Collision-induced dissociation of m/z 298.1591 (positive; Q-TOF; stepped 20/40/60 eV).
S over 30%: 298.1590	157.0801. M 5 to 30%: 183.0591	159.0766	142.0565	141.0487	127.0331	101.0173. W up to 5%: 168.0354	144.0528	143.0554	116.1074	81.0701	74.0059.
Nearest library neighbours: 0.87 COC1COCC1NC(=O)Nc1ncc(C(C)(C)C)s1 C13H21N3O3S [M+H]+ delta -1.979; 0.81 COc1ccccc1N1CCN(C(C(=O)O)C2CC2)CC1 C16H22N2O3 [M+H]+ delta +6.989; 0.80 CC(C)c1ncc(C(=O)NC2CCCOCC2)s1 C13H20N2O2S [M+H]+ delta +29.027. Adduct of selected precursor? [M+H]+. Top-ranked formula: C14H23N3O2S. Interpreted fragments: 183.0591 C8H11N2OS+, 157.0801 C7H13N2S+, 142.0565 C6H10N2S+, 141.0487 C6H9N2S+, 101.0173 C3H5N2S+. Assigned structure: CC(C)(C)c1cnc(NC(=O)NC2CC(O)C2(C)C)s1.
